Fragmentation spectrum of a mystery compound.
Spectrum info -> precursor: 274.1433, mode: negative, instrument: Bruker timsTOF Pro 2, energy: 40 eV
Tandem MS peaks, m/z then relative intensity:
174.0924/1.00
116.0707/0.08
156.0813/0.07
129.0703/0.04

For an [M-H]- ion, the uncharged species has mass 274.1433 + 1.0073 = 275.1506 Da.
formula_candidates=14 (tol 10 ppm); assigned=C16H21NO3; error=-5.7 ppm; rdbe=7
Interpretation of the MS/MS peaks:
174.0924 C11H12NO-, loss of C5H8O2
156.0813 C11H10N-, loss of C5H10O3
129.0703 C10H9-, loss of C6H11NO3
116.0707 C5H10NO2-, loss of C11H10O
Possible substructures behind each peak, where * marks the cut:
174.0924 *NC(=O)C1CCc2ccccc2C1
129.0703 *C1CCc2ccccc2C1
116.0707 *NC(C)C(C)C(=O)O
Formula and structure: C16H21NO3; CC(NC(=O)C1CCc2ccccc2C1)C(C)C(=O)O
